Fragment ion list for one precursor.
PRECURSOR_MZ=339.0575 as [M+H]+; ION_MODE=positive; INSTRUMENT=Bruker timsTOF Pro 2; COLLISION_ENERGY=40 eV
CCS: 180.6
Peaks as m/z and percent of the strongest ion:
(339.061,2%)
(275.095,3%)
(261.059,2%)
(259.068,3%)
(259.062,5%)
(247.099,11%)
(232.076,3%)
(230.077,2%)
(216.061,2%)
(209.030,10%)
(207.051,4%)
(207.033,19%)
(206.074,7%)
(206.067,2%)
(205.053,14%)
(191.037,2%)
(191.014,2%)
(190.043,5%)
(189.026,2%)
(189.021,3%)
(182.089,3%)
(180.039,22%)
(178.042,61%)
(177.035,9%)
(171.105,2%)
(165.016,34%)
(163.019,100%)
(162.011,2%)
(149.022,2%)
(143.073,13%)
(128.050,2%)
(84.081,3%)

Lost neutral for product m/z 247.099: CO3S
Chemical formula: C15H15ClN2O3S
Notes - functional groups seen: amide; benzene ring; pyridine; aryl chloride
SMILES: CC1(C)C(NC(=O)c2ccnc3cc(Cl)ccc23)CS1(=O)=O
